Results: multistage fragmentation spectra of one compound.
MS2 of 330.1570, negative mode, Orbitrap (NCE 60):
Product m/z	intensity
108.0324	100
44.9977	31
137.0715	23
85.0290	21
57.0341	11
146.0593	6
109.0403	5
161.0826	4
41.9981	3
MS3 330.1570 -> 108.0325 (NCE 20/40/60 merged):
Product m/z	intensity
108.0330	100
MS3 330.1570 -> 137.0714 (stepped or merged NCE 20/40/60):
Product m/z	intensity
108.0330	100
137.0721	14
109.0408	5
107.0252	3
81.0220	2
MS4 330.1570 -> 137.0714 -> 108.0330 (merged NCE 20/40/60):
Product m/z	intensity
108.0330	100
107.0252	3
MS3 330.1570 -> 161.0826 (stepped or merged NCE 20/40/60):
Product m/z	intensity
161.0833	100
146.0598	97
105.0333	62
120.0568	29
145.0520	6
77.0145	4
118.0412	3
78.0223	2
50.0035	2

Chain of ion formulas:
C16H20N5O3- -(C9H11N3O2)-> C7H9N2O- -(C2H5)-> C5H4N2O-
C16H20N5O3- -(C8H11NO3)-> C8H9N4-
By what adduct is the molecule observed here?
[M-H]-
From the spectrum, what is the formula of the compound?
C16H21N5O3
Which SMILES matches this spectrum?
Cc1nn(C)c2ncc(NC(=O)N3CCOC4(CCOC4)C3)cc12
